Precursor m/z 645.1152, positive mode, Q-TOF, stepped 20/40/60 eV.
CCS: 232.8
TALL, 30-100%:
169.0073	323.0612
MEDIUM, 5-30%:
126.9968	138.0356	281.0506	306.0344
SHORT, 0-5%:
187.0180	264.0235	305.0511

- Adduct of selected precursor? [2M+H]+
- Anyone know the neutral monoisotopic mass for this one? 322.0536
- MolecularFormula: C13H11FN4O3S
- Exam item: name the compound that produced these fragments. N-(3-carbamoyl-4-fluorophenyl)-2-acetamido-1,3-thiazole-4-carboxamide
- Give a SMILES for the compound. CC(=O)Nc1nc(C(=O)Nc2ccc(F)c(C(N)=O)c2)cs1
